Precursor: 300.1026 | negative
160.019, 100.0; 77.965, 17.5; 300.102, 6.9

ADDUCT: [M-H]-
CANDIDATE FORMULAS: C12H19N3O4S (+0.8 ppm), C12H17ClFN5O (-2.3 ppm), C12H22ClF2NOS (+6.7 ppm); 43 CHNOPSFCl formulas within 10 ppm
FORMULA: C12H19N3O4S
FRAGMENTS: 77.965 NO2S-
SMILES: Cn1nccc1S(=O)(=O)NC1(CC(=O)O)CCCCC1
NAME: 2-[1-(1-methyl-1H-pyrazole-5-sulfonamido)cyclohexyl]acetic acid
INSTRUMENT: Bruker timsTOF Pro 2
COLLISION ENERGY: stepped 20/40/60 eV
CCS: 162.3
